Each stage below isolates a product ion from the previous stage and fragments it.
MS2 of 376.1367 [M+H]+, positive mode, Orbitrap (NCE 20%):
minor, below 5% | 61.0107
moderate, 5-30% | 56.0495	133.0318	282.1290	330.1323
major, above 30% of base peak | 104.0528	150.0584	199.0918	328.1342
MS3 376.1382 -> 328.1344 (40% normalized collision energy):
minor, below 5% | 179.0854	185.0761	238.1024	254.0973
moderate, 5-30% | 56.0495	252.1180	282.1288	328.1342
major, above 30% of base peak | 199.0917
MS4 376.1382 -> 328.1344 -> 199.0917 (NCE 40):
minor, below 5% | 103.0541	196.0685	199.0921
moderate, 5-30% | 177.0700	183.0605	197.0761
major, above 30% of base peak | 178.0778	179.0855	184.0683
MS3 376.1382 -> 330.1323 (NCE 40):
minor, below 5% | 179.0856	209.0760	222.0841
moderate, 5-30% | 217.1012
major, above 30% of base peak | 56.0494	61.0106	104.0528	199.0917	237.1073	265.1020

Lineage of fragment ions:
C20H23FNO3S+ -(CH4S)-> C19H19FNO3+ -(C5H7NO3)-> C14H12F+
C20H23FNO3S+ -(CH2O2)-> C19H21FNOS+
What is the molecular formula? C20H22FNO3S. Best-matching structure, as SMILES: CSCCC(NC(=O)C(C)c1ccc(-c2ccccc2)c(F)c1)C(=O)O. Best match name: Flurbiprofen L-methionine.
